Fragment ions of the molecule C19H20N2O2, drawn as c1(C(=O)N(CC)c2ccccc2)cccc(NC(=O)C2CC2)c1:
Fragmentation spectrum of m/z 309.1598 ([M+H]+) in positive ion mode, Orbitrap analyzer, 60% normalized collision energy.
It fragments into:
abundant (30-100%): 69.0334 [C4H5O+] 120.0444 [C7H6NO+] 160.0757 [C10H10NO+] 178.0863 188.0707 [C11H10NO2+]
less abundant (5-30%): 92.0494 [C6H6N+] 94.0286 95.0491 105.0698 [C8H9+] 110.0600 115.0542 117.0573 [C8H7N+] 132.0444 [C8H6NO+] 132.0808 [C9H10N+]
low abundance (0-5%): 65.0385 91.0541 [C7H7+] 145.0522 [C9H7NO+] 146.0235 [C8H4NO2+] 148.0755 [C9H10NO+]
